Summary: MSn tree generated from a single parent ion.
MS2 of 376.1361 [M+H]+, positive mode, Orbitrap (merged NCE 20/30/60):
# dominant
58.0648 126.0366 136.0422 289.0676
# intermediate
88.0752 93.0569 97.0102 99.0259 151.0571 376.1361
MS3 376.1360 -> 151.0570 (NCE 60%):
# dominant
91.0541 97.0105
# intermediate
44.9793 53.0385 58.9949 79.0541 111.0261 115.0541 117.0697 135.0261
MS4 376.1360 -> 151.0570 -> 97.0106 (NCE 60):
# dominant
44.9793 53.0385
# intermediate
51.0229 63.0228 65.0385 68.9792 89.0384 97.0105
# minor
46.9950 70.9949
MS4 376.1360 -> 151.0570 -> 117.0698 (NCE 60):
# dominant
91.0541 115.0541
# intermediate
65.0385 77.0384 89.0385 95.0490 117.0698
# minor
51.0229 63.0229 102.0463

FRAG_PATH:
C15H26N3O4S2+ -(C6H15N3O4S)-> C9H11S+ -(C4H6)-> C5H5S+
C15H26N3O4S2+ -(C6H15N3O4S)-> C9H11S+ -(H2S)-> C9H9+
Formula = C15H25N3O4S2
Smiles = CC(C)(NS(C)(=O)=O)C(=O)NCC(c1cccs1)N1CCOCC1
